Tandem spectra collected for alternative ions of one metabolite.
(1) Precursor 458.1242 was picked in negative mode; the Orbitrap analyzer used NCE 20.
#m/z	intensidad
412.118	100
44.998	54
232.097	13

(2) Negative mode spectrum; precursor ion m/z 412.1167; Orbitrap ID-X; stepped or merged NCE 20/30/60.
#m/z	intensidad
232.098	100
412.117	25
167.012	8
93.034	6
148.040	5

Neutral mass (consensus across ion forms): 413.1260 from 458.1242 as [M+HCOO]-, 413.1240 from 412.1167 as [M-H]-
Question: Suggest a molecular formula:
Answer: C20H20ClN5O3
Question: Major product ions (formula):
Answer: from the [M+HCOO]- precursor, 412.118 C20H19ClN5O3-; 44.998 CHO2-
Question: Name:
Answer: N-[(2H-1,3-BENZODIOXOL-5-YL)METHYL]-1-{8-CHLORO-[1,2,4]TRIAZOLO[4,3-A]PYRIDIN-3-YL}PIPERIDINE-3-CARBOXAMIDE
Question: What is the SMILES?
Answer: O=C(NCc1ccc2c(c1)OCO2)C1CCCN(c2nnc3c(Cl)cccn23)C1
